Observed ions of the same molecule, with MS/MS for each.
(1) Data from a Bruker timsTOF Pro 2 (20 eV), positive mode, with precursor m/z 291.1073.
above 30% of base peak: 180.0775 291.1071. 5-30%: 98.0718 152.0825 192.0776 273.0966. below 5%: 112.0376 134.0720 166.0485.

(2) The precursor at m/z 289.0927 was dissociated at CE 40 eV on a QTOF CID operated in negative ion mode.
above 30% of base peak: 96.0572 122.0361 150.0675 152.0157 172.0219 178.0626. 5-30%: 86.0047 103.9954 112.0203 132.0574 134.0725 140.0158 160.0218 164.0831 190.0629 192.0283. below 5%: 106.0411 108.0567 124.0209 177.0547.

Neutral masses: 290.1000 from 291.1073 as [M+H]+; 290.1000 from 289.0927 as [M-H]-.
Give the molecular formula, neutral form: C11H13F3N4O2. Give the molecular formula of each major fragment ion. from the [M-H]- precursor, 178.0626 C8H8N3O2-, 172.0219 C7H4F2NO2-, 150.0675 C7H8N3O-, 122.0361 C5H4N3O-, 96.0572 C4H6N3-. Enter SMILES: Cc1cc(NC(=O)C2CC(=O)N(CC(F)(F)F)C2)[nH]n1.
